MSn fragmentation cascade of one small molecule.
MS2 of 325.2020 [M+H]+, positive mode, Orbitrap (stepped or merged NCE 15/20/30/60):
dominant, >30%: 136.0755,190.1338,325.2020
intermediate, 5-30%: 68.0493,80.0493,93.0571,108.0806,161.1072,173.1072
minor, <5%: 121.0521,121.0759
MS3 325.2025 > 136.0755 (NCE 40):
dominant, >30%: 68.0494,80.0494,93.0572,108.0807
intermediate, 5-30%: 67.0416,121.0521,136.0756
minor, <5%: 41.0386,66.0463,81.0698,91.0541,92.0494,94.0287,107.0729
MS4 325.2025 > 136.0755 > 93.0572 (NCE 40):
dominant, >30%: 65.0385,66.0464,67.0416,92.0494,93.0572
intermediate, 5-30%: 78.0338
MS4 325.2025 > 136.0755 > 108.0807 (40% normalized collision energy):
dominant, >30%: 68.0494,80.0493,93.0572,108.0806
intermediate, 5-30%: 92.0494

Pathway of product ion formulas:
C19H25N4O+ -(C11H15N3)-> C8H10NO+ -(C2H3O)-> C6H7N+
C19H25N4O+ -(C11H15N3)-> C8H10NO+ -(CO)-> C7H10N+
1. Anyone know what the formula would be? C19H24N4O
2. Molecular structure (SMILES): CC(C)c1[nH]ccc1C(=O)N1Cc2ncccc2N2CCCC2C1
